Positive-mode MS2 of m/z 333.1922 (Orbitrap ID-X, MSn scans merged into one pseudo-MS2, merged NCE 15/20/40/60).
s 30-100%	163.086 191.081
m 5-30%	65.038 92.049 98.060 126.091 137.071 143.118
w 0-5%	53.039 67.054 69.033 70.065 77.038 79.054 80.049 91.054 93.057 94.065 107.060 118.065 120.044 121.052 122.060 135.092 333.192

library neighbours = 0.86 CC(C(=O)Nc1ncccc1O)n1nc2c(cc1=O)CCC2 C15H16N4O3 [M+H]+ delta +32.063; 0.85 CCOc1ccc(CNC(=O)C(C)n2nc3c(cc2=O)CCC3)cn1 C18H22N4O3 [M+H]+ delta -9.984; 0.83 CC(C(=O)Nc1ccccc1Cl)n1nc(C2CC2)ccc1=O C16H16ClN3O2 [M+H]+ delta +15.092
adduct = [M+H]+
neutral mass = 332.1848
formula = C17H24N4O3
precursor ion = C17H25N4O3+
rdbe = 8
smiles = CC(C(=O)NCCCN1CCCC1=O)n1nc2c(cc1=O)CCC2
